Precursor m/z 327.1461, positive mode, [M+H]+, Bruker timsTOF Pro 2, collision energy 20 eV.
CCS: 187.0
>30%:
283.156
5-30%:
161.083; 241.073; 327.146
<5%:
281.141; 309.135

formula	C17H18N4O3
smiles	O=C(O)C1(C(=O)Nc2cccc(-c3nnc[nH]3)c2)CC2(CCC2)C1
